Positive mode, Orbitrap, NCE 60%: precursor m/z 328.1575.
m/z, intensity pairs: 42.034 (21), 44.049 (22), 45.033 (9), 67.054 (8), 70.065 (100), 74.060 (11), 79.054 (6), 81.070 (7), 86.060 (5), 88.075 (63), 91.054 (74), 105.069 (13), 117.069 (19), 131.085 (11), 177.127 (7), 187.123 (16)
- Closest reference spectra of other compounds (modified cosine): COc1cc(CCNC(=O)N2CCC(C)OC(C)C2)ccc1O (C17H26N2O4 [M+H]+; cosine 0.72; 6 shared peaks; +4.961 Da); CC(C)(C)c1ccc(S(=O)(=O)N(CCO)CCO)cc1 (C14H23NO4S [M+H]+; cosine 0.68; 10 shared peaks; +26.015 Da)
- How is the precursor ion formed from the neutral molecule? [M+H]+
- Top-ranked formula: C16H25NO4S
- Informative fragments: 91.054 = benzyl/tropylium
- Please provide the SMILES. O=S(=O)(c1ccc(C2CCCCC2)cc1)N(CCO)CCO
